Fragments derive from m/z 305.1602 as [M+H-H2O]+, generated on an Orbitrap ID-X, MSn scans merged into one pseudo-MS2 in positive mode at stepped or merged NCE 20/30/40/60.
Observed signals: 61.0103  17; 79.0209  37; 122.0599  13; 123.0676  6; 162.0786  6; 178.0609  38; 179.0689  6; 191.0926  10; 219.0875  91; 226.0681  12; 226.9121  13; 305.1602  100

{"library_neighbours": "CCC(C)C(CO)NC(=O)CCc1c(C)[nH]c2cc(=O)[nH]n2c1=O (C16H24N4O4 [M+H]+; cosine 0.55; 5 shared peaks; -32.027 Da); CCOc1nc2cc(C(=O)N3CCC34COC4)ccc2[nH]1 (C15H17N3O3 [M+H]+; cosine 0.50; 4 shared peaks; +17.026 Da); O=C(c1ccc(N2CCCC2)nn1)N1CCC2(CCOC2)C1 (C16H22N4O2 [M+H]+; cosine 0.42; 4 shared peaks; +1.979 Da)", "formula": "C15H22N4O4", "fragments": "219.0875 C10H11N4O2+; 191.0926 C9H11N4O+; 179.0689 C8H9N3O2+; 178.0609 C8H8N3O2+; 122.0599 C7H8NO+", "rdbe": "7", "smiles": "Cc1[nH]c2cc(=O)[nH]n2c(=O)c1CCC(=O)NC(CO)C(C)C"}
